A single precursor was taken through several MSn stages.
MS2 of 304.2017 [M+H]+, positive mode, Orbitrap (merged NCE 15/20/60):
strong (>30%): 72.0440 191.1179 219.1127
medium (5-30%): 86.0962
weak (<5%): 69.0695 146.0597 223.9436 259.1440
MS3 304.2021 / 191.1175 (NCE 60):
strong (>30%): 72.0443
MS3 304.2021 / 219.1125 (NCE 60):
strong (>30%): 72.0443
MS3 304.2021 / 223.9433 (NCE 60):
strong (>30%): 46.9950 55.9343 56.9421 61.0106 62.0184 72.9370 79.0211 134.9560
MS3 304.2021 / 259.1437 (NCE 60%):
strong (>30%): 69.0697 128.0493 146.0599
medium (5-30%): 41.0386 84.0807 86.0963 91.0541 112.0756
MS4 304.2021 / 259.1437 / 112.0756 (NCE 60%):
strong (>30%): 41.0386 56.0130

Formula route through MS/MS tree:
C17H26N3O2+, minus C6H11NO gives C11H15N2O+
C17H26N3O2+, minus C5H11N gives C12H15N2O2+
C17H26N3O2+, minus C2H7N gives C15H19N2O2+, minus C9H9NO gives C6H10NO+
{"formula": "C17H25N3O2", "smiles": "CN(C)C(=O)NC(Cc1ccccc1)C(=O)N1CCCCC1"}
